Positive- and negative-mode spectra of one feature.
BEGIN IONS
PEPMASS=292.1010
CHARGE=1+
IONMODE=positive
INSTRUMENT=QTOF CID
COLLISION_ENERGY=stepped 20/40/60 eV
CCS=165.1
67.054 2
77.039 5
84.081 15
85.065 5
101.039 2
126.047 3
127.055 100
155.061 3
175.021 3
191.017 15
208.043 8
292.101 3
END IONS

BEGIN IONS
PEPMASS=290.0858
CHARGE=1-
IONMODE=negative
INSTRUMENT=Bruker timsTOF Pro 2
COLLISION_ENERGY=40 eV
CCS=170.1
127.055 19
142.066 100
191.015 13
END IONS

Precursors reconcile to 291.0937 from 292.1010 as [M+H]+, 291.0931 from 290.0858 as [M-H]-.
Formula	C15H17NO3S
Fragments	from the [M+H]+ precursor, 208.043 C10H10NO2S+, 191.017 C10H7O2S+, 127.055 C10H7+, 85.065 C5H9O+, 84.081 C5H10N+
Smiles	O=S(=O)(NCC1CCCO1)c1ccc2ccccc2c1
